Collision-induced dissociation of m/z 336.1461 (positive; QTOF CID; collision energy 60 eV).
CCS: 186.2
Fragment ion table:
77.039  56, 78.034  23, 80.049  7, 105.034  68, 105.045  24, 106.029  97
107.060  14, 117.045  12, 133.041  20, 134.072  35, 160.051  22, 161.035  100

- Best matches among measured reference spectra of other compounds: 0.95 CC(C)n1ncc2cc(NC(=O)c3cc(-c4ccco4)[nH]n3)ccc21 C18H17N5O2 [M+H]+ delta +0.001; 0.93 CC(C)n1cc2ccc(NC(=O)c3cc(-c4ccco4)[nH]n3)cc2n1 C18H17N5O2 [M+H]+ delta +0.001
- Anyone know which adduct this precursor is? [M+H]+
- Uncharged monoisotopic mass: 335.1382
- Formula: C18H17N5O2
- What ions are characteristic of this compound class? 77.039 = phenyl
- Identify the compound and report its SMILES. CC(C)n1ncc2ccc(NC(=O)c3cc(-c4ccco4)[nH]n3)cc21
